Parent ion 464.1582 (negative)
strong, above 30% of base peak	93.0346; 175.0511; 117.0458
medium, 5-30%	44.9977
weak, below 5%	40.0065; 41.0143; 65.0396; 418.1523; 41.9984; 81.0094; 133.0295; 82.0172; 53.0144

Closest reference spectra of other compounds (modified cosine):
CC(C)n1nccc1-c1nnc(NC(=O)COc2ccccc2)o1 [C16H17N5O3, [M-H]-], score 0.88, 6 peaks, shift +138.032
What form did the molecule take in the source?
[M+HCOO]-
Predicted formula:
C22H21N5O4
Structurally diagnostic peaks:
41.9984 = cyanate
Structural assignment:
CC(C)c1nc(-c2ccc(C(=O)NCc3noc(COc4ccccc4)n3)cc2)no1
Name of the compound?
N-{[5-(PHENOXYMETHYL)-1,2,4-OXADIAZOL-3-YL]METHYL}-4-[5-(PROPAN-2-YL)-1,2,4-OXADIAZOL-3-YL]BENZAMIDE
Instrument:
Orbitrap ID-X, MSn scans merged into one pseudo-MS2
CE:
stepped or merged NCE 15/20/40/60
